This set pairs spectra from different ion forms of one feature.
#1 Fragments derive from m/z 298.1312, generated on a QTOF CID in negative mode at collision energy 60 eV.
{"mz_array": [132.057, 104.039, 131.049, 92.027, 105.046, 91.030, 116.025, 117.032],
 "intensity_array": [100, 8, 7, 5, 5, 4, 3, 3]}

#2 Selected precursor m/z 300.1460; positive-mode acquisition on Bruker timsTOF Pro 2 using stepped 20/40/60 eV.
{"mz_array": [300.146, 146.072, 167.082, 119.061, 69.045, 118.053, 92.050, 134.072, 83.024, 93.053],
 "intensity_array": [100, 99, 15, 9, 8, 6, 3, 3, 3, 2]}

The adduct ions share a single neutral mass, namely 299.1385 from 298.1312 as [M-H]-; 299.1387 from 300.1460 as [M+H]+.
{"formula": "C15H17N5O2", "fragments": "from the [M-H]- precursor, 132.057 C7H6N3-; 116.025 C6H2N3-; 105.046 C6H5N2-; 104.039 C6H4N2-; 91.030 C5H3N2-", "smiles": "Cc1cc(NCC2CCOC2c2nc(C)no2)c(C#N)cn1"}
